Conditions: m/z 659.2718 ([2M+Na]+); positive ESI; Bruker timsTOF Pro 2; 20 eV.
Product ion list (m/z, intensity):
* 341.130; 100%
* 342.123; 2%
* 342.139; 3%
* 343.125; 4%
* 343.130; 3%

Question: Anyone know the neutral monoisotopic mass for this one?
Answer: 318.1402
Question: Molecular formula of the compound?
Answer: C17H22N2O2S
